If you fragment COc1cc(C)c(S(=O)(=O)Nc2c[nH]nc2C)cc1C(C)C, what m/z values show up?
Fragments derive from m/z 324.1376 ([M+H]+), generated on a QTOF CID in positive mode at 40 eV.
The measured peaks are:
dominant, > 30 %: 96.0560, 141.0377, 97.0636 | intermediate, 5–30 %: 211.0793, 163.1123, 108.0574, 169.0325, 133.1017, 131.0864, 149.0962, 126.0143, 105.0702
Collision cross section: 184.5
